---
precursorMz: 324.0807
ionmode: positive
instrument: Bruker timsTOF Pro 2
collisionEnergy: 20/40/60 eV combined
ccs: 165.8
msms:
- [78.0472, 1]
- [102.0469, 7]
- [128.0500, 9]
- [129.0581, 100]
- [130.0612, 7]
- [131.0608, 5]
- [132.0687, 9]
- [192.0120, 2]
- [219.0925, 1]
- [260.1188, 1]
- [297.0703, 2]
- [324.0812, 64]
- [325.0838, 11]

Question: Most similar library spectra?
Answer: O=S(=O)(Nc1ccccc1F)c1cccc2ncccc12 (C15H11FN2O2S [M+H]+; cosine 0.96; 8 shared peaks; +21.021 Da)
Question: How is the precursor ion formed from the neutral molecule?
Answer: [M+H]+
Question: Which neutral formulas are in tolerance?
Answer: C17H13N3O2S (+1.8 ppm), C8H13F4N3O6 (-1.9 ppm), C9H17F3NO6P (-3.5 ppm), C19H11F2NO2 (-7.3 ppm); 72 CHNOPSFCl formulas within 10 ppm
Question: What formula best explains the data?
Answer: C17H13N3O2S
Question: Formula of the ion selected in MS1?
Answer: C17H14N3O2S+
Question: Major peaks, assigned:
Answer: 132.0687 C8H8N2+; 129.0581 C9H7N+; 128.0500 C9H6N+
Question: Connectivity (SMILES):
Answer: N#CCc1ccc(NS(=O)(=O)c2ccc3ncccc3c2)cc1
